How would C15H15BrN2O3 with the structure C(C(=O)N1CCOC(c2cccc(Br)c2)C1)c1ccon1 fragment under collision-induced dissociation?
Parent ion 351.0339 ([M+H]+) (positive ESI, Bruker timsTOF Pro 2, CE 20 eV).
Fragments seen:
No.|MZ|Int.|ion
1|82.029|3|C4H4NO+
2|109.040|3|C5H5N2O+
3|128.062|3|C10H8+
4|145.090|7|C10H11N+
5|153.066|89|C7H9N2O2+
6|154.050|17|C7H8NO3+
7|224.007|36|C10H11BrN+
8|242.018|80|C10H13BrNO+
9|333.024|43|C15H14BrN2O2+
10|351.034|100|C15H16BrN2O3+
Ion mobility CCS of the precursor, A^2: 174.0
